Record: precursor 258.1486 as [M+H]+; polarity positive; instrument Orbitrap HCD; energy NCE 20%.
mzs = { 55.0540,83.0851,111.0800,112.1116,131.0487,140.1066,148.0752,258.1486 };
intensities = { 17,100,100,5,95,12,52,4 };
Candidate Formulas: C6H17F2N7O2 (+0.6 ppm), C16H19NO2 (-1.0 ppm), C7H21FN5O2P (-1.4 ppm), C11H20ClN5 (+2.3 ppm); 8 CHNOPSFCl formulas within 5 ppm
Formula: C16H19NO2
Precursor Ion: C16H20NO2+
Smiles: C(=O)(NCc1coc2ccccc12)C1CC(C)(C)C1
